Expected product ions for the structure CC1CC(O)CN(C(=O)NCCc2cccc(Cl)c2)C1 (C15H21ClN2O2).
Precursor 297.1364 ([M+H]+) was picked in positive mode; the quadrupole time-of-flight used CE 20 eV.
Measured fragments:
# mass/charge,intensity
81.0695,2
98.0967,89
116.1074,100
124.0758,9
142.0865,30
156.0578,5
279.1262,15
297.1365,80
Collision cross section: 163.3
